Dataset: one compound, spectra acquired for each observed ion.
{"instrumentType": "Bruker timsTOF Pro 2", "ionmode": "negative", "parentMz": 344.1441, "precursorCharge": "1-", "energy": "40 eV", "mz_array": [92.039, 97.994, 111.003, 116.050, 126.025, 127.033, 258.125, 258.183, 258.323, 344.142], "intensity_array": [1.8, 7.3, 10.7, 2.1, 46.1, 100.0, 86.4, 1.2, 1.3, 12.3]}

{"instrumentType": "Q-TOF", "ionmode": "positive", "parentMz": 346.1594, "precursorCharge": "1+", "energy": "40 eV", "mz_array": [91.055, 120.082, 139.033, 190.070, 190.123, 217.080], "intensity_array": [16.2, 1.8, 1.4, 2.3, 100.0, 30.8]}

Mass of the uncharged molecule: 345.1514 from 344.1441 as [M-H]-; 345.1521 from 346.1594 as [M+H]+.
Q: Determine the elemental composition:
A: C18H23N3O2S
Q: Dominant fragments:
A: from the [M+H]+ precursor, 217.080 C12H13N2S+; 190.123 C12H16NO+; 91.055 C7H7+
Q: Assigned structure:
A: CCc1cnc(NC(=O)C(c2ccccc2)N2CCC(O)CC2)s1
Q: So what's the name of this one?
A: N-(5-ethyl-1,3-thiazol-2-yl)-2-(4-hydroxypiperidin-1-yl)-2-phenylacetamide
